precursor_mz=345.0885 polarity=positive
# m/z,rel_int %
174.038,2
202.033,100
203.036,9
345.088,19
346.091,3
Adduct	[M+H]+
Formula	C15H15F3N2O2S
Groups	amide; alcohol; benzene ring; thiazole; trifluoromethyl
Name	3-(2-methyl-1,3-thiazol-4-yl)-N-(4,4,4-trifluoro-3-hydroxybutyl)benzamide
Smiles	Cc1nc(-c2cccc(C(=O)NCCC(O)C(F)(F)F)c2)cs1
Instrument	Bruker timsTOF Pro 2
Collision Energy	20 eV
Ccs	185.0
